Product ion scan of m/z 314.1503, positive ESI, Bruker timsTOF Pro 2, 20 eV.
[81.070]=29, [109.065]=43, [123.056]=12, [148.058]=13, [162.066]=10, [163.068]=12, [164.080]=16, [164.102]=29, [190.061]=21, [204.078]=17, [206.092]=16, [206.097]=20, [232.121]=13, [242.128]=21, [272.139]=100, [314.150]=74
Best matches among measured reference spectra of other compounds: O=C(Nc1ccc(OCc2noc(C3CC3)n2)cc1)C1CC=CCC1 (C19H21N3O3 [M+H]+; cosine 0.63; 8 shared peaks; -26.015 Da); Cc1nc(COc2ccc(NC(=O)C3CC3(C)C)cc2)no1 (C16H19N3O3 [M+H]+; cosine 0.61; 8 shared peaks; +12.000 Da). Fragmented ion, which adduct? [M+H-CH3OH]+. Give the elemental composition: C18H23N3O4. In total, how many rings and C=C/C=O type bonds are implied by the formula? 9. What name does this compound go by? 1-methoxy-N-{4-[(5-methyl-1,2,4-oxadiazol-3-yl)methoxy]phenyl}cyclohexane-1-carboxamide. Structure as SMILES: O(Cc1noc(C)n1)c1ccc(NC(=O)C2(OC)CCCCC2)cc1.
